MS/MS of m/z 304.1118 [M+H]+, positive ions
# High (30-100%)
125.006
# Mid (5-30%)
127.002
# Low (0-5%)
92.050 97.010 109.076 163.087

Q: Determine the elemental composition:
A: C15H17N3O2S
Q: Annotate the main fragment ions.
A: 125.006 C6H5OS+; 109.076 C6H9N2+; 92.050 C6H6N+
Q: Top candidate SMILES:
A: c1cc(C)c(C(=O)NCCC(=O)NCc2cccnc2)s1
Q: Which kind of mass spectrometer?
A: Bruker timsTOF Pro 2
Q: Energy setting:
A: 40 eV
Q: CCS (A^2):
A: 163.5
